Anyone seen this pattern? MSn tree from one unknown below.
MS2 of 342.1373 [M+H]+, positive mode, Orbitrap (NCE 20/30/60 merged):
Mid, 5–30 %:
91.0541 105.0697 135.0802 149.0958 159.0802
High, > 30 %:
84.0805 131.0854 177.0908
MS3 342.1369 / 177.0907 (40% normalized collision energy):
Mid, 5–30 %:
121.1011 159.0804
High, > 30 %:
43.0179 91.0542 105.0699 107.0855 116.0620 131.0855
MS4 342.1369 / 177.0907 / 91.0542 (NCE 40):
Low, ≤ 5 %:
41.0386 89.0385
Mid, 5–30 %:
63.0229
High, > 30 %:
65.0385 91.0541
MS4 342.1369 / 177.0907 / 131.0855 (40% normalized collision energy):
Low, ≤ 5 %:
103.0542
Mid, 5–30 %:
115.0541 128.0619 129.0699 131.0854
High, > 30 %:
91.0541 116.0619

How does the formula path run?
C16H24NO5S+, minus C5H11NO3S gives C11H13O2+, minus CH2O2 gives C10H11+
- Anyone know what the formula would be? C16H23NO5S
- Molecular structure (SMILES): Cc1cc(C)c(S(=O)(=O)N(C)C2CCOC2)c(C)c1CC(=O)O
